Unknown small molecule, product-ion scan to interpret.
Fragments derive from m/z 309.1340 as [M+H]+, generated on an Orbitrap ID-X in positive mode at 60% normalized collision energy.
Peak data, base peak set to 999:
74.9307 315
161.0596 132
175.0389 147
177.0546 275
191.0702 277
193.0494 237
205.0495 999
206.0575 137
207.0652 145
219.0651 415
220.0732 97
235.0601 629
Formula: C16H20O6. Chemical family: Phenylpropanoids and polyketides > Coumarins and derivatives. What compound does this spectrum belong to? Ent-toddalolactone. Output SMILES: c1cc(=O)oc2cc(OC)c(CC(O)C(C)(C)O)c(OC)c12. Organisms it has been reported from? Toddalia asiatica.
